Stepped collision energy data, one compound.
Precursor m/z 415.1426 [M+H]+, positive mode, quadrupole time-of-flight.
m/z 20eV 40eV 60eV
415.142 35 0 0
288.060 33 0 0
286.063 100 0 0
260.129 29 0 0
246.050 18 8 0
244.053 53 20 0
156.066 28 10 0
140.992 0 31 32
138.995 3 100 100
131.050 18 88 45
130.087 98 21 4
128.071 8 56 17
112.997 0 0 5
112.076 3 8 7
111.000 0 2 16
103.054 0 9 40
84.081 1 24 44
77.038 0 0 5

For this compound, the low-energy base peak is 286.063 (C16H13ClNO2+) and the high-energy base peak is 138.995 (C7H4ClO+).
Which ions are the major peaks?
286.063 C16H13ClNO2+, 260.129 C15H18NO3+, 244.053 C14H11ClNO+, 156.066 C7H10NO3+, 138.995 C7H4ClO+, 131.050 C9H7O+, 130.087 C6H12NO2+, 128.071 C6H10NO2+
Formula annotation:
C22H23ClN2O4
Deduced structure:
N1(C(=O)CC(NC(=O)c2ccccc2Cl)c2ccccc2)CCCC(C(=O)O)C1
